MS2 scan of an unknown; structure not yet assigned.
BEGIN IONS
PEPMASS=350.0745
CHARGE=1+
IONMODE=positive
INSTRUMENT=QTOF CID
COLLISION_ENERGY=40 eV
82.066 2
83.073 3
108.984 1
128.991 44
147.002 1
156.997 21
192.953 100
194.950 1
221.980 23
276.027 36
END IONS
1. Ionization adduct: [M+H]+
2. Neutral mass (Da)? 349.0663
3. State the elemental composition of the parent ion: C13H18ClFN3O3S+
4. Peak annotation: 276.027 C11H12ClFNO2S+; 221.980 C7H6ClFNO2S+; 192.953 C6H3ClFO2S+; 128.991 C6H3ClF+; 83.073 C5H9N+
5. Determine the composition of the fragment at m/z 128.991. C6H3ClF+
6. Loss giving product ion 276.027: C2H6N2O
7. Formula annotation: C13H17ClFN3O3S
8. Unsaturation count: 6
9. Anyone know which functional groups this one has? sulfonamide; urea; benzene ring; piperidine; aryl fluoride; aryl chloride
10. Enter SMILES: CNC(=O)NC1CCCN(S(=O)(=O)c2ccc(F)c(Cl)c2)C1
11. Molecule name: 1-[1-(3-chloro-4-fluorobenzenesulfonyl)piperidin-3-yl]-3-methylurea
